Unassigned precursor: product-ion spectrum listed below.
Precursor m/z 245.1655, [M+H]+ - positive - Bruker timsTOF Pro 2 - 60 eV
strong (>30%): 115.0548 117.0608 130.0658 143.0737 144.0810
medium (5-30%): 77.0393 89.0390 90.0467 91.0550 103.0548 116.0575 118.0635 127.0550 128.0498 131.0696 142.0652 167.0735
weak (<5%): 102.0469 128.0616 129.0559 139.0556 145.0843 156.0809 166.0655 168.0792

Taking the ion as [M+H]+, the neutral mass is 245.1655 - 1.0073 = 244.1582 Da.
6 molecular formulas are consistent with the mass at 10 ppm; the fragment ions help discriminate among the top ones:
C12H21FN2O2 -2.0 ppm, 3%
C15H20N2O +2.7 ppm, 73%
C13H25O2P -4.1 ppm, 0%
C14H25ClO -4.8 ppm, 0%
C8H17FN8 +9.0 ppm, 66%
Fragment-based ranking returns C15H20N2O; error = +2.7 ppm, RDBE = 7.
The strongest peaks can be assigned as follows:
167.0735 C12H9N+, loss of C3H12NO
144.0810 C10H10N+, loss of C5H11NO
143.0737 C10H9N+, loss of C5H12NO
130.0658 C9H8N+, loss of C6H13NO; indolylmethyl (quinolinium)
127.0550 C10H7+, loss of C5H14N2O
115.0548 C9H7+, loss of C6H14N2O
77.0393 C6H5+, loss of C9H16N2O; phenyl
Cleaved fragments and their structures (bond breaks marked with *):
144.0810 *CCc1c[nH]c2ccccc12
143.0737 *CCc1c[nH]c2ccccc12
130.0658 *Cc1c[nH]c2ccccc12
ID: CC(C)NC(=O)CCCc1c[nH]c2ccccc12  FORMULA: C15H20N2O
